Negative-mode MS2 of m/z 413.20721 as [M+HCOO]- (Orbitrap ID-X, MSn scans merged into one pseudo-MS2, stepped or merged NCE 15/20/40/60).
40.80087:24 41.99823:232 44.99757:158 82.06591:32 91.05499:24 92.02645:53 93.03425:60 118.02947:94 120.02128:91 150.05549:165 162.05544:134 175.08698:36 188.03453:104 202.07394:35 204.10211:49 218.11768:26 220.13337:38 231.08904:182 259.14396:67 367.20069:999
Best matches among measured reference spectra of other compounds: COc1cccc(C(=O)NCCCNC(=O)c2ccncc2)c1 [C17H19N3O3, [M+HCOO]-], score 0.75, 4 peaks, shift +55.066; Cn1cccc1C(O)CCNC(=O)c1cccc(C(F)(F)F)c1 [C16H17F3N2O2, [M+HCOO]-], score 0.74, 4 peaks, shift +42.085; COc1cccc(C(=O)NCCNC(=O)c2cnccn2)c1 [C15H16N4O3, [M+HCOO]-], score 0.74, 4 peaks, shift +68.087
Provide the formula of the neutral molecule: C22H28N2O3
Annotated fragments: 367.20069 C22H27N2O3-; 231.08904 C13H13NO3-; 41.99823 CNO-
What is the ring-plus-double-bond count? 10
What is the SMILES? COc1ccc(C(=O)NC(CC(C)C)C(=O)NCc2ccc(C)cc2)cc1
